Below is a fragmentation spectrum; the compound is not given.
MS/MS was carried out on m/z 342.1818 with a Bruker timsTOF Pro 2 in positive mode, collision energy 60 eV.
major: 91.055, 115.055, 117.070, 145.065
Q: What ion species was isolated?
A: [M+H]+
Q: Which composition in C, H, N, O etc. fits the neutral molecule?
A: C19H23N3O3
Q: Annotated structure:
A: Cc1noc(C(NC(=O)c2ccc3c(c2)CCC3)C2CCOCC2)n1
